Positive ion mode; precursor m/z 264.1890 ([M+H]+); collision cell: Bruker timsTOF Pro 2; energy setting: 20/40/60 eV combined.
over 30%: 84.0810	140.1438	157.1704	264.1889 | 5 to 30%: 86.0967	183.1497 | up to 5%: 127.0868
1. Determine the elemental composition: C12H23F2N3O
2. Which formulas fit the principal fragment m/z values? 183.1497 C10H19N2O+; 157.1704 C9H21N2+; 140.1438 C9H18N+; 127.0868 C6H11N2O+; 86.0967 C5H12N+; 84.0810 C5H10N+
3. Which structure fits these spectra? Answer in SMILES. C1CCC(CNC(=O)NCC(F)F)N1CC(C)C
